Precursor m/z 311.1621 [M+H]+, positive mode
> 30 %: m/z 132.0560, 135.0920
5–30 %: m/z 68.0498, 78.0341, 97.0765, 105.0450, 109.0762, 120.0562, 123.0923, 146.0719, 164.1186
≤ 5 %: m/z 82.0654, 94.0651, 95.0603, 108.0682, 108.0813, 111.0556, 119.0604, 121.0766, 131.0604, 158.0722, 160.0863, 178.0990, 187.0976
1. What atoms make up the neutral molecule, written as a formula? C16H18N6O
2. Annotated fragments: 164.1186 C9H14N3+, 135.0920 C8H11N2+, 132.0560 C7H6N3+, 78.0341 C5H4N+, 68.0498 C4H6N+
3. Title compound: 3-(5-{[3-(3,5-dimethyl-1H-pyrazol-1-yl)azetidin-1-yl]methyl}-1,2,4-oxadiazol-3-yl)pyridine
4. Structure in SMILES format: Cc1cc(C)n(C2CN(Cc3nc(-c4cccnc4)no3)C2)n1
5. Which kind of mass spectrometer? Bruker timsTOF Pro 2
6. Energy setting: 40 eV
7. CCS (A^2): 171.4
